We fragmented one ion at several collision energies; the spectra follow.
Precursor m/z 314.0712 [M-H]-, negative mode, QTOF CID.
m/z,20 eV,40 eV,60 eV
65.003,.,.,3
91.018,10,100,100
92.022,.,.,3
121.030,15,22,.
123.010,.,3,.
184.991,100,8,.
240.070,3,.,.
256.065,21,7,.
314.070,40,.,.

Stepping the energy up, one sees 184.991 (C7H5O4S-) lose its lead to 91.018 (C6H3O-).
1. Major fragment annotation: 256.065 C11H14NO4S-; 184.991 C7H5O4S-; 121.030 C7H5O2-; 91.018 C6H3O-
2. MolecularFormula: C13H17NO6S
3. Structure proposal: CCC(C)N(CC(=O)O)S(=O)(=O)c1cccc2c1OCO2
